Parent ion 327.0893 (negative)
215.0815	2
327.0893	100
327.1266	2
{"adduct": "[M-H]-", "formula": "C18H17ClN2O2", "precursor_ion": "C18H16ClN2O2-", "groups": "amide; benzene ring; aryl chloride", "smiles": "Cc1c(NC(=O)c2cccc(Cl)c2)cccc1NC(=O)C1CC1", "instrument": "Orbitrap ID-X", "collision_energy": "20% (normalized)"}
